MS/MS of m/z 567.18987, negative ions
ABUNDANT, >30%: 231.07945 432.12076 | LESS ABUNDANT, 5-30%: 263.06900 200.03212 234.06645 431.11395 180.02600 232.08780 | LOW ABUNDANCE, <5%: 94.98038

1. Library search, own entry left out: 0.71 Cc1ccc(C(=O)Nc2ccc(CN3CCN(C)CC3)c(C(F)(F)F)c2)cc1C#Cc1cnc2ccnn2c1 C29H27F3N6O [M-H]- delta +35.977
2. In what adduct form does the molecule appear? [M+Cl]-
3. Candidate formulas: C25H39Cl2FN4OS (-0.2 ppm), C29H27F3N6O (+1.2 ppm), C23H37F4O7P (-1.6 ppm), C27H33FN2O8 (-3.1 ppm); 202 CHNOPSFCl formulas within 5 ppm
4. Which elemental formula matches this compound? C29H27F3N6O
5. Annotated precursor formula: C29H27ClF3N6O-
6. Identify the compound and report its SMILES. Cc1ccc(C(=O)Nc2ccc(CN3CCN(C)CC3)c(C(F)(F)F)c2)cc1C#Cc1cnc2[nH]ncc2c1
7. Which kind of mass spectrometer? Orbitrap ID-X
8. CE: 60% (normalized)
